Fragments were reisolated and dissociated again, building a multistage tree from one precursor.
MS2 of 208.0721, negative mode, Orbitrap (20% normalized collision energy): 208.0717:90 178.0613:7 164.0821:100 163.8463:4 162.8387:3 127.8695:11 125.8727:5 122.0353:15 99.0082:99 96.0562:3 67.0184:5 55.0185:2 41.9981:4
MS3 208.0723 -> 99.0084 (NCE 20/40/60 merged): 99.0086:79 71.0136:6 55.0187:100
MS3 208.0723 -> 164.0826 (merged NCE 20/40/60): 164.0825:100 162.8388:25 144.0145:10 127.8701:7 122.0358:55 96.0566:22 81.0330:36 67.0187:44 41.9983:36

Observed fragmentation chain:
C9H10N3O3- -(C5H7N3)-> C4H3O3-
C9H10N3O3- -(CO2)-> C8H10N3O-
Question: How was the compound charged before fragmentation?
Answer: [M-H]-
Question: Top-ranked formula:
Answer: C9H11N3O3
Question: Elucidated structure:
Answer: Cn1ccc(N2CC(C(=O)O)CC2=O)n1
Question: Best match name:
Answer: 1-(1-methyl-1H-pyrazol-3-yl)-5-oxopyrrolidine-3-carboxylic acid
